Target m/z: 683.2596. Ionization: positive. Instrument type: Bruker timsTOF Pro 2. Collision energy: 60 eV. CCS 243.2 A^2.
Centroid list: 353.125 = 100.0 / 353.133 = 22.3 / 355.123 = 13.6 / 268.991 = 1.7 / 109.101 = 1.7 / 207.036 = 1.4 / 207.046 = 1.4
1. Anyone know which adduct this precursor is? [2M+Na]+
2. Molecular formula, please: C13H22N4O4S
3. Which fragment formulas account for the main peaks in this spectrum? 353.125 C13H22N4NaO4S+
4. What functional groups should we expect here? amide; methoxy; sulfonamide; piperazine; pyrazole
5. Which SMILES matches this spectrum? COCC(=O)N1CCN(S(=O)(=O)c2c(C)nn(C)c2C)CC1
